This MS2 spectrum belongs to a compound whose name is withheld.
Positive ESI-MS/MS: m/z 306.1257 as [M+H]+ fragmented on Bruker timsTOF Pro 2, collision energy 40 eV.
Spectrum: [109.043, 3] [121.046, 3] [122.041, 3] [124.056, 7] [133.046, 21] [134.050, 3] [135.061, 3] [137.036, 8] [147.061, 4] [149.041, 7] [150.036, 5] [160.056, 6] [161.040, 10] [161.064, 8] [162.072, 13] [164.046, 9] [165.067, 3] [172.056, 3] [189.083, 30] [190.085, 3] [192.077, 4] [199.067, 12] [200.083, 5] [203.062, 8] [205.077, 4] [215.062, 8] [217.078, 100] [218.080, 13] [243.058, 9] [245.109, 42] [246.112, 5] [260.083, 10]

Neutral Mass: 305.1176
Fragments: 245.109 C14H14FN2O+, 217.078 C12H10FN2O+, 189.083 C11H10FN2+
Formula: C15H16FN3O3
Groups: lactam, alcohol, urea, benzene ring, aryl fluoride
Smiles: O=C1NC2=C(C(=O)N(CCCO)C2)C(c2cccc(F)c2)N1
